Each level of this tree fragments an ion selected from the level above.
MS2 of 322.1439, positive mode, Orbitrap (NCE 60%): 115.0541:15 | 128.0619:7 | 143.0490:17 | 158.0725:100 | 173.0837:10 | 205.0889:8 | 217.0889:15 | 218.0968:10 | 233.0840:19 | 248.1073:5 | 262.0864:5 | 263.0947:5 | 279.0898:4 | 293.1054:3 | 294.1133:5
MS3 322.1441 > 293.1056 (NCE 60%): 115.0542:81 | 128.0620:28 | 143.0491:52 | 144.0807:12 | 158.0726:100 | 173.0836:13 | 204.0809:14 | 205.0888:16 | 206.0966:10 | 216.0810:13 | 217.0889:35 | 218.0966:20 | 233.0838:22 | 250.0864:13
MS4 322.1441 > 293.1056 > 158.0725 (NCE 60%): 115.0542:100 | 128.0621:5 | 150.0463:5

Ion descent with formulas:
C20H20NO3+ -(C2H5)-> C18H15NO3+ -(C7H5NO2)-> C11H10O+
Question: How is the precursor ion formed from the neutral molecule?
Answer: [M+H]+
Question: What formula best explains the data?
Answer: C20H19NO3
Question: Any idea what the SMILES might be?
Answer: CCOC(=O)c1cccc(Nc2cc(OC)cc3ccccc23)c1
Question: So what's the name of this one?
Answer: CDC25B-IN-1
